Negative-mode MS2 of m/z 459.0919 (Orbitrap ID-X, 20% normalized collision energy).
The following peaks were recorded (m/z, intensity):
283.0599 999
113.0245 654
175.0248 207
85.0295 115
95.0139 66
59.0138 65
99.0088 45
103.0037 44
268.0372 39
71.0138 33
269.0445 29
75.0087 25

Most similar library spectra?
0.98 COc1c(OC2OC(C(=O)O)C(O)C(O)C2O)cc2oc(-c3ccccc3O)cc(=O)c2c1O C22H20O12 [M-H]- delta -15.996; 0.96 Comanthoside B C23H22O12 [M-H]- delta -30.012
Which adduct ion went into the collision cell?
[M-H]-
Elemental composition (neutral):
C22H20O11
PRECURSOR_FORMULA:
C22H19O11-
Is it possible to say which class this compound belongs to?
Phenylpropanoids and polyketides > Flavonoids > Flavonoid glycosides
Biosynthetic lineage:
Shikimates and Phenylpropanoids / Flavonoids / Flavones
Compound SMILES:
COc1c(OC2OC(C(=O)O)C(O)C(O)C2O)cc(O)c2c(=O)cc(-c3ccccc3)oc12
Compound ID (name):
Wogonoside
Best-documented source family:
Lamiaceae
